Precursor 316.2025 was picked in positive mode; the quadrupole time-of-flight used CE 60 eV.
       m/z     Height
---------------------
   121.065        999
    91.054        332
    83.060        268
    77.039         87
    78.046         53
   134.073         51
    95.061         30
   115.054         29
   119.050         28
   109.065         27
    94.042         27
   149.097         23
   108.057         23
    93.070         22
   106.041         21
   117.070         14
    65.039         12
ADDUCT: [M+H]+
CANDIDATE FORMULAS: C18H25N3O2 (+1.7 ppm), C8H23F2N9O2 (+3.0 ppm), C16H30NO3P (-3.5 ppm), C17H30ClNO2 (-4.1 ppm), C16H24F3N3 (+9.5 ppm); 18 CHNOPSFCl formulas within 10 ppm
FORMULA: C18H25N3O2
DIAGNOSTIC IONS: 121.065 = methoxybenzyl, 91.054 = benzyl/tropylium, 77.039 = phenyl
RDBE: 8
GROUPS: amide, methoxy, benzene ring, pyrazole
SMILES: COc1ccc(CC(C)N(C)C(=O)CCn2cc(C)cn2)cc1
